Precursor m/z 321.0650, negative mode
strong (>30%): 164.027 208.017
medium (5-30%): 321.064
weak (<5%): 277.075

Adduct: [M-H]-
Neutral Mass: 322.0720
Formula: C15H15ClN2O4
Fragments: 164.027 C9H7ClN-
Smiles: Cn1c(C(=O)N2CCOCC2C(=O)O)c(Cl)c2ccccc21
Instrument: Bruker timsTOF Pro 2
Collision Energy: 20 eV
Ccs: 172.2
